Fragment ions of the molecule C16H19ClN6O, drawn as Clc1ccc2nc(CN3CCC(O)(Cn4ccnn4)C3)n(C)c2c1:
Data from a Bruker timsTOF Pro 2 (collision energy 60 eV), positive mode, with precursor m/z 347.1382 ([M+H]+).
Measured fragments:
abundant [>30%]: 96.081, 179.038
less abundant [5-30%]: 82.065, 98.060, 112.076, 117.058, 144.068
